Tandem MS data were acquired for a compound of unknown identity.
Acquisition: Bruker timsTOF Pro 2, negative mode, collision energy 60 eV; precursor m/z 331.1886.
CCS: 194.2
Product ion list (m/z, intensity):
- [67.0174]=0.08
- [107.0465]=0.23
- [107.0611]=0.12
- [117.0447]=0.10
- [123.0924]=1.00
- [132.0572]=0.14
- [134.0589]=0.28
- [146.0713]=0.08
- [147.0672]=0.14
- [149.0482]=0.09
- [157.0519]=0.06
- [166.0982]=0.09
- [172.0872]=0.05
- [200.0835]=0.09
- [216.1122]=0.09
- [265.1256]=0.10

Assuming [M-H]-, subtracting the adduct gives 331.1886 + 1.0073 = 332.1959 Da for the neutral.
How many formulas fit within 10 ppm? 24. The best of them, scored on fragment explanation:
C16H24N6O2 -0.6 ppm, 88%
C13H25FN6O3 -4.0 ppm, 77%
C14H23F3N6 +6.8 ppm, 74%
Formula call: C16H24N6O2 | -0.6 ppm | RDBE 8
Main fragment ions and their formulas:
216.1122 C12H14N3O-, loss of C4H9N3O
149.0482 C6H5N4O-, loss of C10H18N2O
147.0672 C7H7N4-, loss of C9H16N2O2
132.0572 C7H6N3-, loss of C9H17N3O2
123.0924 C7H11N2-, loss of C9H12N4O2
117.0447 C7H5N2-, loss of C9H18N4O2
107.0611 C6H7N2-, loss of C10H16N4O2
Matched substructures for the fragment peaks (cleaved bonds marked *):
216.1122 *C1CC(*)N(C(=O)c2cc(C(C)(C)C)n[nH]2)C1
147.0672 *C1CC(c2nncn2C)N(*)C1
123.0924 *c1cc(C(C)(C)C)n[nH]1
We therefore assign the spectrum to C1(c2nncn2C)CC(OC)CN1C(=O)c1cc(C(C)(C)C)n[nH]1, a compound of formula C16H24N6O2.
